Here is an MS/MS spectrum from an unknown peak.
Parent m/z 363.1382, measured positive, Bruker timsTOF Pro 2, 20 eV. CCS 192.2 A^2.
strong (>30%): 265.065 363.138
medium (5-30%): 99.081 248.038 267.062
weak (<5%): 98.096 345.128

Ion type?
[M+H]+
Best-fit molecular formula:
C18H22N2O4S
Which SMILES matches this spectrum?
COc1ccc(-c2nc(C(=O)NCC3(C)CCCO3)cs2)cc1OC
